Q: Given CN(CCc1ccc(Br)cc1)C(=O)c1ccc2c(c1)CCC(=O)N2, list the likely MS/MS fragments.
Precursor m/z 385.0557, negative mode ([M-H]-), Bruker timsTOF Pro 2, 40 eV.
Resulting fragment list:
{"Mz": [385.0555, 215.0827, 213.0660, 203.0823, 201.0671, 185.0723, 175.0867, 159.0680, 146.0603, 145.0528, 144.0454, 78.9193],
 "intensity": [53, 56, 2, 100, 14, 5, 4, 16, 19, 20, 9, 4]}
